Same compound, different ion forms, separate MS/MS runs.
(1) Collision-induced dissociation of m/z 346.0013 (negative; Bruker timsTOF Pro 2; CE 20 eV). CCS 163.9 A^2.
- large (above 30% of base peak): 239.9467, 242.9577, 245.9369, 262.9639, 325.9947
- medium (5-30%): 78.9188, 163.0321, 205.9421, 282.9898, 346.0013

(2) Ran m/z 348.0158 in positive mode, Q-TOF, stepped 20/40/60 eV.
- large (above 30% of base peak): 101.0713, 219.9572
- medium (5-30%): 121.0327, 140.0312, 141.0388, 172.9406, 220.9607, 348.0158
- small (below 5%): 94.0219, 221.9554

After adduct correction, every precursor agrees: 347.0086 from 346.0013 as [M-H]-; 347.0085 from 348.0158 as [M+H]+.
State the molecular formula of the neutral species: C12H12BrF2N3O2. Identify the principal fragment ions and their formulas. from the [M+H]+ precursor, 219.9572 C7H5BrF2N+, 141.0388 C7H5F2N+, 140.0312 C7H4F2N+, 121.0327 C7H4FN+, 101.0713 C4H9N2O+. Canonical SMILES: O=C1CN(C(=O)CNc2cc(Br)c(F)cc2F)CCN1.
